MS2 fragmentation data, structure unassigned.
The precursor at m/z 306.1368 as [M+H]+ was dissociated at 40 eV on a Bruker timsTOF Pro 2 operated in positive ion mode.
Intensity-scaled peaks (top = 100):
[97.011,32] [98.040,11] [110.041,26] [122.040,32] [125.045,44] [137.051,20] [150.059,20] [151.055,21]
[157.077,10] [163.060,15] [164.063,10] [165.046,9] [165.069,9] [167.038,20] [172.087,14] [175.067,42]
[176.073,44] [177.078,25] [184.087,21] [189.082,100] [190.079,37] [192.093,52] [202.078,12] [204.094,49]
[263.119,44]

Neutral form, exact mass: 305.1288
Ion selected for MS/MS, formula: C14H17FN5O2+
Major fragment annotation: 176.073 C10H10NO2+, 122.040 C7H5FN+, 110.041 C6H5FN+
m/z 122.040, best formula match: C7H5FN+
To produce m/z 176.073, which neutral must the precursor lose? C4H7FN4
Molecular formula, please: C14H16FN5O2
What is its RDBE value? 9
Substructures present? amide; benzene ring; aryl fluoride
Proposed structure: c1cc(F)c(NC(=O)COCC)cc1-n1nnnc1C1CC1
